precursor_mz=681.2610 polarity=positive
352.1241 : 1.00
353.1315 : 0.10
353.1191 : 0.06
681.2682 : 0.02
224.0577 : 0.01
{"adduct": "[2M+Na]+", "neutral_mass": "329.1351", "formula": "C15H18F3N3O2", "instrument": "Bruker timsTOF Pro 2", "collision_energy": "20 eV", "ccs": "244.8"}
